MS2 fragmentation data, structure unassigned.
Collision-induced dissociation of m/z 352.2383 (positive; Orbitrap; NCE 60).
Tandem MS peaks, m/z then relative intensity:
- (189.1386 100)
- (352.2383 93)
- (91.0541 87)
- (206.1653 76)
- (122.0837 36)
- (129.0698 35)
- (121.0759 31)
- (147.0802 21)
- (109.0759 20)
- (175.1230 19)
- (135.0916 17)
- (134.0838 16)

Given [M+H]+, one obtains M = 352.2383 - 1.0073 = 351.2310 Da.
Exam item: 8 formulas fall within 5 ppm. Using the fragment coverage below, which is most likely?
C22H29N3O -0.1 ppm, 100%
C19H30FN3O2 -3.4 ppm, 100%
C15H26FN9 +4.3 ppm, 95%
C20H34NO2P -4.8 ppm, 31%
Rather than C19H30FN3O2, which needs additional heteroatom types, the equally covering C22H29N3O is selected (-0.1 ppm, RDBE 10).
Going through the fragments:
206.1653 C12H20N3+, loss of C10H10O
189.1386 C12H17N2+, loss of C10H13NO
129.0698 C10H9+, loss of C12H21N3O
122.0837 C7H10N2+, loss of C15H20NO
91.0541 C7H7+, loss of C15H23N3O; benzyl/tropylium
Portions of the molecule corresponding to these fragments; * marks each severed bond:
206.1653 *NCC1CCN(c2ccnc(C)c2)CC1
189.1386 *CC1CCN(c2ccnc(C)c2)CC1
91.0541 *Cc1ccccc1
Verdict: c1cc(N2CCC(CNC(=O)CCCc3ccccc3)CC2)cc(C)n1 (formula C22H29N3O).
